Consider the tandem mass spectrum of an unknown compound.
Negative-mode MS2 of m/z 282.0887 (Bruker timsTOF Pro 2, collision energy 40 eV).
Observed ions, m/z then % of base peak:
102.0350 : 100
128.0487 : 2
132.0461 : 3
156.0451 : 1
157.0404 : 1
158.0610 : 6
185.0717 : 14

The [M-H]- assignment implies a neutral mass of 282.0887 + 1.0073 = 283.0960 Da.
Formula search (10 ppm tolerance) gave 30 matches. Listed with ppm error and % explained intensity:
C15H13N3O3 +1.0 ppm, 100%
C12H14FN3O4 -3.0 ppm, 100%
C10H14ClN7O +4.0 ppm, 100%
Both C15H13N3O3 and C12H14FN3O4 account for the product ions equally. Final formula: C15H13N3O3 (+1.0 ppm, RDBE 11).
Fragment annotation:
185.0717 C11H9N2O-, loss of C4H3NO2
158.0610 C10H8NO-, loss of C5H4N2O2
102.0350 C7H4N-, loss of C8H8N2O3
This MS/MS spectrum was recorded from N#Cc1ccc(C(=O)N(C2CC2)C2CC(=O)NC2=O)cc1, which has the formula C15H13N3O3.
